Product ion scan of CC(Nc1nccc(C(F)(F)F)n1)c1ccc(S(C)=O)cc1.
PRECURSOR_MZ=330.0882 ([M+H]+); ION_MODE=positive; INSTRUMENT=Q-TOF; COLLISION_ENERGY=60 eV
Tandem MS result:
moderate (5–30 %): 93.070, 109.011 [C6H5S+], 150.050, 135.027 [C8H7S+], 174.028 [C6H3F3N3+], 283.039, 136.034 | major (> 30 %): 91.055 [C7H7+], 121.065, 147.017 [C5H2F3N2+], 104.062, 103.055 [C8H7+], 77.039 [C6H5+], 144.037 [C5H4F2N3+], 94.040 [C4H4N3+], 117.026
